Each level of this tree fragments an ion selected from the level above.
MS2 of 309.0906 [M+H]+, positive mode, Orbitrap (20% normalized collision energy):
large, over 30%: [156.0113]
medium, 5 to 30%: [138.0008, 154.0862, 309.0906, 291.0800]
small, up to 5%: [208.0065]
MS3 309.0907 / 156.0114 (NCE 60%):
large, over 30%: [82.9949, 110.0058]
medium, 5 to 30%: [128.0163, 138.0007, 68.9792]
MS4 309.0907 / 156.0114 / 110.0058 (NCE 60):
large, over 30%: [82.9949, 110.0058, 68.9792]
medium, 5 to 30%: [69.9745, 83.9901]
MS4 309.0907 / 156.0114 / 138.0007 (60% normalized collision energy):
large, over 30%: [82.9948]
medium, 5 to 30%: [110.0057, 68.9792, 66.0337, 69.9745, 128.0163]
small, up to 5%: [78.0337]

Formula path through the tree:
C14H17N2O4S+, minus C8H11NO2 gives C6H6NO2S+, minus CH2O2 gives C5H4NS+
C14H17N2O4S+, minus C8H11NO2 gives C6H6NO2S+, minus H2O gives C6H4NOS+
{"formula": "C14H16N2O4S", "smiles": "CCCCN1C(=O)CC(Sc2ncccc2C(=O)O)C1=O"}
